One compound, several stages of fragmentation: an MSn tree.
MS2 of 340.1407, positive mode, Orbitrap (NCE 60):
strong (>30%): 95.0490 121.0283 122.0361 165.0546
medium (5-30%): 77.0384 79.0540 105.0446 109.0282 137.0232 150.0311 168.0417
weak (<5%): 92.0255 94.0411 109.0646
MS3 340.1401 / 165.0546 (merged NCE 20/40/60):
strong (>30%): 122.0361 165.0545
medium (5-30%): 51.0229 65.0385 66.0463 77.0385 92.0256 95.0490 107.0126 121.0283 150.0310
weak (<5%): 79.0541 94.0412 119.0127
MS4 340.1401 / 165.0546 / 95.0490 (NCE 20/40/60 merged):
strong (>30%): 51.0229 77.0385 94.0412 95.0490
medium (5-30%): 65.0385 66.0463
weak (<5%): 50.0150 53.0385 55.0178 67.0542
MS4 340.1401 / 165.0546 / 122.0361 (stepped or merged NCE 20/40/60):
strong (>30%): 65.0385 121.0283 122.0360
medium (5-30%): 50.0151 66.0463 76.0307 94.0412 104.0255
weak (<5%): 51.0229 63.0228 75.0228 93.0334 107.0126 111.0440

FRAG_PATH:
C17H18N5O3+, minus C8H9N5 gives C9H9O3+, minus C3H2O2 gives C6H7O+
C17H18N5O3+, minus C8H9N5 gives C9H9O3+, minus C2H3O gives C7H6O2+
adduct	[M+H]+
formula	C17H17N5O3
smiles	COc1cccc(C(=O)Nc2ccc(C)c(-n3cnnn3)c2)c1OC
